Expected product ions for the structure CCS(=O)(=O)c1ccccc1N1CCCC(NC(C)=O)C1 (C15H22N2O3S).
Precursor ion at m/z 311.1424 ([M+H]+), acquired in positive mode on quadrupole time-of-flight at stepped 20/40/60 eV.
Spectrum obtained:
[84.0815,44.6%] C5H10N+; [126.0921,82.5%] C7H12NO+; [158.0970,8.2%] C11H12N+; [159.1047,18.1%] C11H13N+; [198.0592,8.9%] C9H12NO2S+; [218.1421,14.8%] C13H18N2O+; [252.1063,30.8%] C13H18NO2S+; [311.1432,100.0%] C15H23N2O3S+
